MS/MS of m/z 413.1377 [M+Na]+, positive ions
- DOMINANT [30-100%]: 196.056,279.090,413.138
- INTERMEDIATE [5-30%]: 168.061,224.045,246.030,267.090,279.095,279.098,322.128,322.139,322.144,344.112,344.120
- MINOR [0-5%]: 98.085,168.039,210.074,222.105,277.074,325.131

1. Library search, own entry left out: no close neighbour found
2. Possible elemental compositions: C12H26N2O12 (-0.2 ppm), C10H28ClN8O2PS (+0.7 ppm), C16H27ClN4O3S (-1.9 ppm), C17H22N6O3S (+2.7 ppm), C15H28ClFO8 (+7.2 ppm); 124 CHNOPSFCl formulas within 10 ppm
3. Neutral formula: C17H22N6O3S
4. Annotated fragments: 344.120 C16H18N5O2S+, 279.090 C12H15N4O2S+, 196.056 C8H10N3OS+
5. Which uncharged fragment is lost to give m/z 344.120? CH4NNaO
6. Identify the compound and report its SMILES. C1CNC(=O)N(c2nc(CC(=O)N3CCN(Cc4ccon4)CC3)cs2)C1
7. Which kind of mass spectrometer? Bruker timsTOF Pro 2
8. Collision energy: stepped 20/40/60 eV
9. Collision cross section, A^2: 186.9
